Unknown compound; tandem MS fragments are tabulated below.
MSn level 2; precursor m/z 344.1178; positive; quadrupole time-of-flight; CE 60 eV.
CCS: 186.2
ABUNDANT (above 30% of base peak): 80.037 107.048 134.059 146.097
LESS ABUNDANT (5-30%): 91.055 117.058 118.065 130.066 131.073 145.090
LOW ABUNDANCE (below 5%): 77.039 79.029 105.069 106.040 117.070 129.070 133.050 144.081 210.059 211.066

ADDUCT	[M+H]+
NEUTRAL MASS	343.1103
PRECURSOR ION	C16H18N5O2S+
DIAGNOSTIC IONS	91.055 = benzyl/tropylium
FORMULA	C16H17N5O2S
RDBE	11
SMILES	CN1CCCc2ccc(S(=O)(=O)Nc3ccc4nncn4c3)cc21
NAME	1-methyl-N-{[1,2,4]triazolo[4,3-a]pyridin-6-yl}-1,2,3,4-tetrahydroquinoline-7-sulfonamide
